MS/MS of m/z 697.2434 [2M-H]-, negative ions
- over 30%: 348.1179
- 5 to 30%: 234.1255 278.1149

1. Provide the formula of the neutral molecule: C14H18F3N3O4
2. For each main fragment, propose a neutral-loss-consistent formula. 348.1179 C14H17F3N3O4-; 278.1149 C13H16N3O4-
3. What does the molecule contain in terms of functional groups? carboxylic acid, amide, alcohol, piperidine, pyrazole, trifluoromethyl
4. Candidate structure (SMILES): Cn1ncc(C(=O)O)c1C(=O)N1CCC(C(C)(O)C(F)(F)F)CC1
5. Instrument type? Bruker timsTOF Pro 2
6. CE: 40 eV
7. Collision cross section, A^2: 243.1
